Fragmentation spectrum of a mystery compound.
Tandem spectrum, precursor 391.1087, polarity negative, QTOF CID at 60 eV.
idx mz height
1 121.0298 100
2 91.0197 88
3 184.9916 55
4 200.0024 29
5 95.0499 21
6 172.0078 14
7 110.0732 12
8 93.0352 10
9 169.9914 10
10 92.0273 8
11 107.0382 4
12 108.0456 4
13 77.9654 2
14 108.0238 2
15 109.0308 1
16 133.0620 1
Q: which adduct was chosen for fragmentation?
[M-H]-
Proposed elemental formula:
C17H20N4O5S
Name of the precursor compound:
N-[1-(1,3-dimethyl-1H-pyrazol-5-yl)-2-oxopiperidin-3-yl]-1,3-dioxaindane-5-sulfonamide
Top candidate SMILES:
Cc1cc(N2CCCC(NS(=O)(=O)c3ccc4c(c3)OCO4)C2=O)n(C)n1
